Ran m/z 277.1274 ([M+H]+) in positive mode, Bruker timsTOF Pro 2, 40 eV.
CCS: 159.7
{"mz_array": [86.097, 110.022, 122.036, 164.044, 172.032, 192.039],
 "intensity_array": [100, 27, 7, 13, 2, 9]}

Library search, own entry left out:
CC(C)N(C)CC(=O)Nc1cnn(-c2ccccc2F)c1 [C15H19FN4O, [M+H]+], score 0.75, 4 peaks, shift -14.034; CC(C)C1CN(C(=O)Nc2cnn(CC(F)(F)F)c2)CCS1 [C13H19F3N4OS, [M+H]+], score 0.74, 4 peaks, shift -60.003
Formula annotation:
C11H15F3N4O
IHD?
5
Notes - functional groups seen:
urea; pyrazole; trifluoromethyl
Translate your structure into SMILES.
C(n1cc(NC(=O)N(CC)C2CC2)cn1)C(F)(F)F
